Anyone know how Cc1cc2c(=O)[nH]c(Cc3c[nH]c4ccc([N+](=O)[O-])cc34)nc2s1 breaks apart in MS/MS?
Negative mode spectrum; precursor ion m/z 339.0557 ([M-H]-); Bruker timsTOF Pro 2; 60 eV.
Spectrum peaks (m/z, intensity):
291.047 / 96%
200.046 / 100%
169.040 / 79%
165.012 / 65% C7H5N2OS-
161.036 / 71% C8H5N2O2-
154.053 / 49%
141.046 / 35% C9H5N2-
138.002 / 97%
131.037 / 18%
122.006 / 23%
110.006 / 23%
88.021 / 35%
CCS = 181.4
